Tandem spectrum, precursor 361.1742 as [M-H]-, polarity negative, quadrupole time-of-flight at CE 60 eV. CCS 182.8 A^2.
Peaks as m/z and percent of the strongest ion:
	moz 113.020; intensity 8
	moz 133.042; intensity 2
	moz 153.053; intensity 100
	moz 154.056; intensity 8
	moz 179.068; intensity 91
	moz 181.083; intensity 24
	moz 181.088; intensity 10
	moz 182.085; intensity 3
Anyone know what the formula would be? C20H24F2N2O2. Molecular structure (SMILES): O=C1CCC(NC(=O)C2(c3cc(F)cc(F)c3)CCCC2)C2(CCC2)N1.
